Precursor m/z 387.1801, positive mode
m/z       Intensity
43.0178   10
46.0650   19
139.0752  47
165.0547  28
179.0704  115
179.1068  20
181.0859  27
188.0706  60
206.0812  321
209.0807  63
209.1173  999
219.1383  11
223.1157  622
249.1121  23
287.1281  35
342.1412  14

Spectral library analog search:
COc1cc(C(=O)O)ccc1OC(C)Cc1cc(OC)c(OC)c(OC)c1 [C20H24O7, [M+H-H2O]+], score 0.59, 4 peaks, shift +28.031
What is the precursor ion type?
[M+H]+
Neutral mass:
386.1729
Identify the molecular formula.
C22H26O6
Peak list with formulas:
287.1281 C17H19O4+; 209.1173 C12H17O3+; 209.0807 C11H13O4+; 179.0704 C10H11O3+; 139.0752 C8H11O2+
Q: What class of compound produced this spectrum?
Phenylpropanoids and polyketides > Cinnamaldehydes
What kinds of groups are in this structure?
aldehyde; methoxy; benzene ring
Please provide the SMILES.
COc1cc(C=CC=O)ccc1OC(C)Cc1cc(OC)c(OC)c(OC)c1
Which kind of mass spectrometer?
Orbitrap ID-X
CE:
20% (normalized)
